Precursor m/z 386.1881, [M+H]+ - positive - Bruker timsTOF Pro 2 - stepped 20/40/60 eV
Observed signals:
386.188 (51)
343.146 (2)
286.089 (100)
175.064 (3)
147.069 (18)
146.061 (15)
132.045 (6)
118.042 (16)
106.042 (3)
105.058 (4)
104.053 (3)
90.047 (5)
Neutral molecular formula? C21H24FN3O3. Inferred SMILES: CN1CCN(C(=O)c2ccc(CNC(=O)COc3ccc(F)cc3)cc2)CC1.
